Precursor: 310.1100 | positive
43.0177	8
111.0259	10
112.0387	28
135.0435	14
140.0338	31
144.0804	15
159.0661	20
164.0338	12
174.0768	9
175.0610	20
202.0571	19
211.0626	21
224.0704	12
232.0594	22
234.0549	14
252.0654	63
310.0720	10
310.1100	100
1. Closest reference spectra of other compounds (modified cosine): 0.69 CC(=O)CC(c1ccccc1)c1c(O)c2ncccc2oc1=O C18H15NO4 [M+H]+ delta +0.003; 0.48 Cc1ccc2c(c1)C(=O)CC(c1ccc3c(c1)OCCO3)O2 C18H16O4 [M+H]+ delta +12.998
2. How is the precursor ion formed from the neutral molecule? [M+H]+
3. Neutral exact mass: 309.1026
4. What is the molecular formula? C16H12FN5O
5. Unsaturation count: 13
6. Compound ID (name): 6-{5-[(3-FLUOROPHENYL)METHYL]-1,2,4-OXADIAZOL-3-YL}-1-METHYL-1H-1,2,3-BENZOTRIAZOLE
7. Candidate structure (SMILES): Cn1nnc2ccc(-c3noc(Cc4cccc(F)c4)n3)cc21
8. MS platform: Orbitrap ID-X
9. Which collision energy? merged NCE 20/45/60
